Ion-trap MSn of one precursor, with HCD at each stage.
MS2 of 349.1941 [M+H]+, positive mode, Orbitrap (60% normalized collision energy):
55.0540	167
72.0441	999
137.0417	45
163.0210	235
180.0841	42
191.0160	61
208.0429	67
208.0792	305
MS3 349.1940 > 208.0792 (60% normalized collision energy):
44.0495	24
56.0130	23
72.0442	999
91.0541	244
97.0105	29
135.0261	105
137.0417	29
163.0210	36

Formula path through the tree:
C19H29N2O2S+ -(C8H15NO)-> C11H14NOS+
Give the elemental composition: C19H28N2O2S
What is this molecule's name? N5-CYCLOHEPTYL-N2,N2-DIMETHYL-4,5,6,7-TETRAHYDRO-1-BENZOTHIOPHENE-2,5-DICARBOXAMIDE
Identify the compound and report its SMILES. CN(C)C(=O)c1cc2c(s1)CCC(C(=O)NC1CCCCCC1)C2
